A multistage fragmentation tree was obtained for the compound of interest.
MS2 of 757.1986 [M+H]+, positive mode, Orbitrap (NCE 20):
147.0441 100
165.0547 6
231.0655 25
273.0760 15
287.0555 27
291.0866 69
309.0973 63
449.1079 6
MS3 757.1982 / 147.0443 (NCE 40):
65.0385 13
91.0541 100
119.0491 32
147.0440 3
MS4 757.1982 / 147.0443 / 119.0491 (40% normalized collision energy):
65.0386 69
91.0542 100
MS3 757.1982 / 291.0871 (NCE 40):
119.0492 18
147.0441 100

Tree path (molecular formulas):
C36H37O18+, minus C27H30O16 gives C9H7O2+, minus CO gives C8H7O+
C36H37O18+, minus C21H22O12 gives C15H15O6+
Formula: C36H36O18
Class: Flavonoids / Flavonoid glycosides
Smiles: O=C(C=Cc1ccc(O)cc1)OC1C(Oc2c(-c3ccc(O)cc3)oc3cc(OC4OC(CO)C(O)C(O)C4O)cc(O)c3c2=O)OC(CO)C(O)C1O
Reported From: Ononis vaginalis, Allium victorialis
